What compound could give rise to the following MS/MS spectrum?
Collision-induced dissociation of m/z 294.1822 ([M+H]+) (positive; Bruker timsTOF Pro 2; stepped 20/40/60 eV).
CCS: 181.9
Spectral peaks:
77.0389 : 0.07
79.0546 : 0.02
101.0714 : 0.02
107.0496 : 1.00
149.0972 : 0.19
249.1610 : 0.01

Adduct [M+H]+ -> M = 294.1822 - 1.0073 = 293.1749 Da
At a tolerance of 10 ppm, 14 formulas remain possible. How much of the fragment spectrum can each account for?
C8H23N9OS +1.0 ppm, 18%
C15H23N3O3 +3.3 ppm, 100%
C13H25F2N3S +4.1 ppm, 92%
C13H20FN7 -5.1 ppm, 85%
C15H26ClF2N +9.3 ppm, 91%
Under C15H23N3O3, m/z 101.0714 reads as C4H9N2O+; under C13H25F2N3S it has no valid formula.
C15H23N3O3 (+3.3 ppm, RDBE 6) gives the best fit to the product ions.
Fragment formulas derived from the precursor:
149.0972 C10H13O+, loss of C5H11N3O2
107.0496 C7H7O+, loss of C8H17N3O2; hydroxybenzyl
77.0389 C6H5+, loss of C9H19N3O3; phenyl
Give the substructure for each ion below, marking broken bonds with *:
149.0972 *Cc1ccc(OC(C)C)cc1
107.0496 *Cc1ccc(O*)cc1
77.0389 *c1ccc(*)cc1
The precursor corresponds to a C15H23N3O3 species with structure CC(C)Oc1ccc(CNC(=O)CN(C)CC(N)=O)cc1.
